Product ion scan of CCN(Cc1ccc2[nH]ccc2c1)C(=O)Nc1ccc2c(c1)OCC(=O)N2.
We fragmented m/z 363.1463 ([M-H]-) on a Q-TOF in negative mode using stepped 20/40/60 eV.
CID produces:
121.041 (100, C6H5N2O-), 163.051 (96, C8H7N2O2-), 234.089 (14, C11H12N3O3-), 363.148 (13, C20H19N4O3-), 116.051 (3, C8H6N-), 189.031 (2, C9H5N2O3-)
CCS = 191.2
